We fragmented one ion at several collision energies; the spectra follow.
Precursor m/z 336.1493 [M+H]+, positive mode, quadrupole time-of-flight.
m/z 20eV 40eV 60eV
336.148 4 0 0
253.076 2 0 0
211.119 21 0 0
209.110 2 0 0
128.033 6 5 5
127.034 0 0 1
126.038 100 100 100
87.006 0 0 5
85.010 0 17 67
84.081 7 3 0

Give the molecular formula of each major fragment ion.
211.119 C9H15N4O2+, 126.038 C6H8NS+
Neutral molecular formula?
C15H21N5O2S
SMILES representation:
Cc1nc(C)c(CN2CCC(n3cc(C(=O)OC)nn3)CC2)s1
Any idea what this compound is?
methyl 1-{1-[(2,4-dimethyl-1,3-thiazol-5-yl)methyl]piperidin-4-yl}-1H-1,2,3-triazole-4-carboxylate
